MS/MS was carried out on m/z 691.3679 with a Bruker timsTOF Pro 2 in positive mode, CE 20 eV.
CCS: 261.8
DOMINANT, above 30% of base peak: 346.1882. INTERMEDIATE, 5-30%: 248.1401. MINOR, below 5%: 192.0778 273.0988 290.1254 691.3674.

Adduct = [2M+H]+
Neutral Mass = 345.1801
Precursor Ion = C34H47N10O6+
Formula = C17H23N5O3
Rdbe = 9
Groups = amide; lactam; pyrazole
Smiles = Cn1cc(C2C(C(=O)NCc3ccno3)CC(=O)N2C(C)(C)C)cn1
